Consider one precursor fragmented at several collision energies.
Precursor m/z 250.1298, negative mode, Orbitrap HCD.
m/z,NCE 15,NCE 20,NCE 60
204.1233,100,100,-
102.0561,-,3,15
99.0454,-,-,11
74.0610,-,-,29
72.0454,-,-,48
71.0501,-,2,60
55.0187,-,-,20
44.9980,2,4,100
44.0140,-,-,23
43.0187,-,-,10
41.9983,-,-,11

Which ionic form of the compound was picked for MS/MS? [M+HCOO]-
Peak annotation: 204.1233 C9H18NO4-; 102.0561 C4H8NO2-; 99.0454 C5H7O2-; 74.0610 C3H8NO-; 72.0454 C3H6NO-; 71.0501 C4H7O-; 55.0187 C3H3O-; 44.0140 CH2NO-
Which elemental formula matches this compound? C9H19NO4
Suggested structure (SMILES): CC(C)(CO)C(O)C(=O)NCCCO
